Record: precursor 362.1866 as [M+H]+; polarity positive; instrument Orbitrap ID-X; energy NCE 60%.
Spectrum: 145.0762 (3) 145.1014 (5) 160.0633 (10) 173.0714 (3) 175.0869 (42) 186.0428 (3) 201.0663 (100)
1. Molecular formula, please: C22H23N3O2
2. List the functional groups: urea; benzene ring; pyridine
3. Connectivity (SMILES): Cn1c(=O)ccc2ccc(NC(=O)NC3(C)CCCc4ccccc43)cc21
